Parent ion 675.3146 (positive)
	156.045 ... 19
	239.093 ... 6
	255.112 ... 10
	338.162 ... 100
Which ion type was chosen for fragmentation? [2M+H]+
Give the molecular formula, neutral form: C18H19N5O2
What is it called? 4-[(2S,4R)-4-methoxy-2-(4-methyl-4H-1,2,4-triazol-3-yl)pyrrolidine-1-carbonyl]isoquinoline
Resolved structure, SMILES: COC1CC(c2nncn2C)N(C(=O)c2cncc3ccccc23)C1
Which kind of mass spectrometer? Bruker timsTOF Pro 2
Energy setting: 40 eV
Collision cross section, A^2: 250.9
